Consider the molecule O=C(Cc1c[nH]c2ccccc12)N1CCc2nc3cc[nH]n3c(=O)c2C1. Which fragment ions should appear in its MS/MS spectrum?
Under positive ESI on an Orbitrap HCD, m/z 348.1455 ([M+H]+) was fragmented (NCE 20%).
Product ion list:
348.146 999
162.066 546
189.077 479
191.093 298
174.066 269
170.060 170
130.065 101
320.151 91
203.093 56
187.087 39
291.124 35
175.087 32
